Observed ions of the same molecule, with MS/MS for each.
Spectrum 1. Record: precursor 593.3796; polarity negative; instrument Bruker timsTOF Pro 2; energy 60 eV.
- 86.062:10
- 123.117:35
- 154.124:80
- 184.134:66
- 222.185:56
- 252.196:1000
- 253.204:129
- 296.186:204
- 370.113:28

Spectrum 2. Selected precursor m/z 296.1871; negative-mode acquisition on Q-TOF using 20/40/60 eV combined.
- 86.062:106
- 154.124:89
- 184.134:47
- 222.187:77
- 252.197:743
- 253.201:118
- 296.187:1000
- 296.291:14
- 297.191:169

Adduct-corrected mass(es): 297.1934 from 593.3796 as [2M-H]-, 297.1944 from 296.1871 as [M-H]-.
Chemical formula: C16H27NO4. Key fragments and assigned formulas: from the [2M-H]- precursor, 296.186 C16H26NO4-; 252.196 C15H26NO2-; 222.185 C14H24NO-; 184.134 C10H18NO2-; 154.124 C9H16NO-. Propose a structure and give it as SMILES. C1COCCC1CC(C)(C)C(=O)N1CCCC(C(=O)O)C1.
